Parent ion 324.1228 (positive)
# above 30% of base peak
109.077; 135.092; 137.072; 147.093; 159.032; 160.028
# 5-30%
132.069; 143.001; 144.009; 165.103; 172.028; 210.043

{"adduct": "[M+H]+", "formula": "C14H18ClN5O2", "smiles": "COc1ncc(Cl)c(NC2CCOC2c2cnn(C)c2C)n1", "name": "5-chloro-N-[(2R,3S)-2-(1,5-dimethyl-1H-pyrazol-4-yl)oxolan-3-yl]-2-methoxypyrimidin-4-amine", "instrument": "Bruker timsTOF Pro 2", "collision_energy": "40 eV", "ccs": "174.2"}
